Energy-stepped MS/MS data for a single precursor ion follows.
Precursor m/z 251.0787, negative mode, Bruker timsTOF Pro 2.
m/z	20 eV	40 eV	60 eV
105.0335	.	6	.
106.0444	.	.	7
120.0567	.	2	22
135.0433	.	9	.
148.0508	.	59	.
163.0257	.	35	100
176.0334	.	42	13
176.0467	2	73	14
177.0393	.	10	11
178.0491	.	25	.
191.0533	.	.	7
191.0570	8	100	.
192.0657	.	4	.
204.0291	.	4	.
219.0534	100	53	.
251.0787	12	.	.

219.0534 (C9H7N4O3-) dominates at low energy and 163.0257 (C6H3N4O2-) at high energy.
1. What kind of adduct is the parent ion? [M-H]-
2. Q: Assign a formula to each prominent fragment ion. 219.0534 C9H7N4O3-, 191.0570 C8H7N4O2-, 177.0393 C7H5N4O2-, 176.0467 C8H6N3O2-, 163.0257 C6H3N4O2-
3. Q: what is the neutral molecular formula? C10H12N4O4
4. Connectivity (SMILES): [nH]1c(=O)c2[nH]c(CCC(=O)OC)nc2n(C)c1=O
